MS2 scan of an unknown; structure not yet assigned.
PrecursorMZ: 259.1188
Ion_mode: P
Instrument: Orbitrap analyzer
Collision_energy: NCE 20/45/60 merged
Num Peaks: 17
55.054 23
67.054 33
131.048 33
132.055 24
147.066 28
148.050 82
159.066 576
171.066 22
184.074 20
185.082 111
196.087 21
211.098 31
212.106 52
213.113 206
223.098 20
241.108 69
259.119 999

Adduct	[M+H]+
Neutral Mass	258.1117
Precursor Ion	C13H15N4O2+
Fragments	241.108 C13H13N4O+; 213.113 C12H13N4+; 212.106 C12H12N4+; 211.098 C12H11N4+; 185.082 C10H9N4+; 159.066 C8H7N4+; 131.048 C7H5N3+; 67.054 C5H7+
Neutral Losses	H2O (water) to 241.108, CH2O2 (formic acid (or H2O + CO)) to 213.113, C3H6O2 (C3H6O2 (methyl acetate or propionic acid)) to 185.082
Formula	C13H14N4O2
Rdbe	9
Groups	carboxylic acid, aniline nitrogen, pyridine, piperidine
Smiles	O=C(O)C1CCN(c2ccc3nccnc3n2)CC1
